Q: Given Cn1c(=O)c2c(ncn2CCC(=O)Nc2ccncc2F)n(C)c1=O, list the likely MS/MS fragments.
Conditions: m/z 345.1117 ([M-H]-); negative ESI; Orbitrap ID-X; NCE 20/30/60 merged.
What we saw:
[
    122.0363 / 12
    164.0345 / 31
    179.0574 / 100 = C7H7N4O2-
    345.1112 / 10 = C15H14FN6O3-
]
